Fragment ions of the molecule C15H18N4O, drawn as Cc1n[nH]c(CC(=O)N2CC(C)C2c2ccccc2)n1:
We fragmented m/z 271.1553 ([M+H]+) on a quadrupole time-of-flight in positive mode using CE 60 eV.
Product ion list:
91.055:1.00
96.056:0.77
115.055:0.24
116.063:0.26
124.051:0.73
128.063:0.07
129.071:0.07
131.086:0.08
